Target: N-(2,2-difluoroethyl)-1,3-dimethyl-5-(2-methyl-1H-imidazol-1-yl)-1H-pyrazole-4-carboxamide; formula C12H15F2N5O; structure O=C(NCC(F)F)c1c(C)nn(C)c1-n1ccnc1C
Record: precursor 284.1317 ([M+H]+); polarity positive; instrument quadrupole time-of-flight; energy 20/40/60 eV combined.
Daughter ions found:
strong (>30%): 284.132
medium (5-30%): 92.050 106.047 119.059 134.072 135.059 162.067 203.093
weak (<5%): 80.049 93.047 95.061 107.061 136.087 138.067 152.082 175.096 243.105
Collision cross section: 162.2
